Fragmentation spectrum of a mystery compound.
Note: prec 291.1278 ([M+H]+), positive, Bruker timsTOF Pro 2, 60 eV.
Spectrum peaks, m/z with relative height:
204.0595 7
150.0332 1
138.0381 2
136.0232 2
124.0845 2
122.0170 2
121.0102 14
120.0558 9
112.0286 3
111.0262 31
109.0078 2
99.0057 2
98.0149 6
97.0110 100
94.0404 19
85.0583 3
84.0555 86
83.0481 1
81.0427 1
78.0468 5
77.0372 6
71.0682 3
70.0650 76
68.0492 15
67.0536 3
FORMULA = C14H18N4OS
SMILES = C1NCCC1n1ccc(NC(=O)CCc2ccsc2)n1
